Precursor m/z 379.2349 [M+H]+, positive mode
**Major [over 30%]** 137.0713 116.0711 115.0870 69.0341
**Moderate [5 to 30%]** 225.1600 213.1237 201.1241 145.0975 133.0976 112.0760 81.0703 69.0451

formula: C19H30N4O4
smiles: COCC(=O)N1CCN(C(=O)CC(C)n2cccn2)CCC12CCOCC2
instrument: Bruker timsTOF Pro 2
collision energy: 40 eV
ccs: 181.7
